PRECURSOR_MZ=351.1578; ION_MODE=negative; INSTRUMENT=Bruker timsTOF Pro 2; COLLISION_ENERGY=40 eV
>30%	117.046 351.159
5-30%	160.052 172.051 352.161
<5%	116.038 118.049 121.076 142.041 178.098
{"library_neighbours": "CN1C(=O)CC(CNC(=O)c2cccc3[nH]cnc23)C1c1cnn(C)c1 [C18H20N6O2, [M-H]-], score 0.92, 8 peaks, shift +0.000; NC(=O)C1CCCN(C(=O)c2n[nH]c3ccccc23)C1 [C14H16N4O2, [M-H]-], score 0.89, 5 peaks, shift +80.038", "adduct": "[M-H]-", "candidate_formulas": "C12H25ClF4N4O (-0.6 ppm), C18H20N6O2 (+0.9 ppm), C10H24F4N6OS (-5.0 ppm), C16H19F3N6 (+7.8 ppm), C8H23F3N8O2S (+9.7 ppm); 58 CHNOPSFCl formulas within 10 ppm", "formula": "C18H20N6O2", "precursor_ion": "C18H19N6O2-", "fragments": "178.098 C9H12N3O-; 172.051 C9H6N3O-; 160.052 C8H6N3O-; 117.046 C7H5N2-; 116.038 C7H4N2-", "rdbe": "12", "smiles": "CN1C(=O)CC(CNC(=O)c2ccc3[nH]cnc3c2)C1c1cnn(C)c1"}
